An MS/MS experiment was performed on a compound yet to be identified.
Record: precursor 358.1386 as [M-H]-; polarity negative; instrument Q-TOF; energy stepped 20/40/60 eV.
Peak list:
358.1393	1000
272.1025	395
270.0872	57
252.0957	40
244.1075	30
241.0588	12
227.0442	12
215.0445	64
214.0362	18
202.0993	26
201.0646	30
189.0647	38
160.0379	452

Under [M-H]-, neutral M equals 358.1386 + 1.0073 = 359.1459 Da.
Formula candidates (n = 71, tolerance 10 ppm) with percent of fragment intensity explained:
C16H20F3N3O3 +0.6 ppm, 99%
C14H17N9O3 +1.2 ppm, 100%
C10H22FN5O8 +1.8 ppm, 98%
C12H19F2N9S +1.8 ppm, 98%
Both C16H20F3N3O3 and C14H17N9O3 account for the product ions equally. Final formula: C16H20F3N3O3 (+0.6 ppm, RDBE 7).
Fragment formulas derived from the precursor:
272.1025 C12H13F3N3O-, loss of C4H6O2
270.0872 C12H11F3N3O-, loss of C4H8O2
252.0957 C12H12F2N3O-, loss of C4H7FO2
215.0445 C9H6F3N2O-, loss of C7H13NO2
189.0647 C8H8F3N2-, loss of C8H11NO3
160.0379 C7H5F3N-, loss of C9H14N2O3
Bond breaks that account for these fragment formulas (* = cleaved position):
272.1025 *N1CCN(C(=O)c2ccc(C(F)(F)F)nc2C)CC1
270.0872 *N1CCN(C(=O)c2ccc(C(F)(F)F)nc2C)CC1
160.0379 *c1ccc(C(F)(F)F)nc1C
What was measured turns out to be Cc1nc(C(F)(F)F)ccc1C(=O)N1CCN(C(C)CC(=O)O)CC1, i.e. C16H20F3N3O3.
Without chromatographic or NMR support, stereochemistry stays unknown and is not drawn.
